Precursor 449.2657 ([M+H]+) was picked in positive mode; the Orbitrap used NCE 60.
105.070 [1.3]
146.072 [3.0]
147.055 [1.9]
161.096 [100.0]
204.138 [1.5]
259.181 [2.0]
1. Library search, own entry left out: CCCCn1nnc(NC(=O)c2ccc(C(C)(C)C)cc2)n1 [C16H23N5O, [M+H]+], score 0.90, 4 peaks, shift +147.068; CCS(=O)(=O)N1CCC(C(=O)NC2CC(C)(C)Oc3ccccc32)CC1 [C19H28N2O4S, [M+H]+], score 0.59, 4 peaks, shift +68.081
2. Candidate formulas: C25H32N6O2 (-0.6 ppm), C18H37F4N4O2P (-1.3 ppm), C30H34F2O (+1.5 ppm), C17H39ClF2N6OS (+4.8 ppm), C23H31F3N6 (+4.9 ppm); 55 CHNOPSFCl formulas within 5 ppm
3. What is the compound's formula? C25H32N6O2
4. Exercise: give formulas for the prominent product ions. 161.096 C11H13O+
5. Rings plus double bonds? 13
6. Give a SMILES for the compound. C1CN(Cc2nnnn2-c2ccc(OCC)cc2)CCN1C(=O)c1ccc(C(C)(C)C)cc1
